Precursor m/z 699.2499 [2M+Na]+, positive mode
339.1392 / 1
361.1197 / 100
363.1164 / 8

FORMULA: C16H22N2O4S
INSTRUMENT: Bruker timsTOF Pro 2
COLLISION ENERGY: 20 eV
CCS: 258.0
